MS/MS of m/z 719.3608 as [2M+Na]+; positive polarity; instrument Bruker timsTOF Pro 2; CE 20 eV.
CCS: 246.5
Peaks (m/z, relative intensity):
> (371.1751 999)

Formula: C16H26F2N2O4
